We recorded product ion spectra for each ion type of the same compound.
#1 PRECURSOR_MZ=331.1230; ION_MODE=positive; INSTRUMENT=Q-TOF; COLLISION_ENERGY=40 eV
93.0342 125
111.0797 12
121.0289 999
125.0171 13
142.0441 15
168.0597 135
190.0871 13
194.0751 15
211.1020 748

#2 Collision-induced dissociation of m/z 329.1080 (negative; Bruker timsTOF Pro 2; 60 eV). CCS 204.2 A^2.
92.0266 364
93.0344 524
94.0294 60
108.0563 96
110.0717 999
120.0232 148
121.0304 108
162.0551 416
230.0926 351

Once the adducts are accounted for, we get 330.1157 from 331.1230 as [M+H]+; 330.1153 from 329.1080 as [M-H]-.
1. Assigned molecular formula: C16H18N4O2S
2. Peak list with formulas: from the [M-H]- precursor, 162.0551 C9H8NO2-, 121.0304 C7H5O2-, 94.0294 C5H4NO-, 93.0344 C6H5O-
3. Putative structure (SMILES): O=C(c1ccc(O)cc1)N1CCN(c2nnc(C3CC3)s2)CC1
